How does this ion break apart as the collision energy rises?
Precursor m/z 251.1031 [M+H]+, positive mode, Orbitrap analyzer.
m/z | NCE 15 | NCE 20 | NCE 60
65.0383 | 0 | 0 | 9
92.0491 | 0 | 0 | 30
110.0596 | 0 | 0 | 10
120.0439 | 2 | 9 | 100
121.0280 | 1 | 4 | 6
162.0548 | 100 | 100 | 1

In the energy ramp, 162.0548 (C9H8NO2+) starts as the base peak and 120.0439 (C7H6NO+) ends as it.
FRAGMENTS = 162.0548 C9H8NO2+, 120.0439 C7H6NO+, 92.0491 C6H6N+
FORMULA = C12H14N2O4
SMILES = CC(=O)Nc1ccc(C(=O)N(C)CC(=O)O)cc1
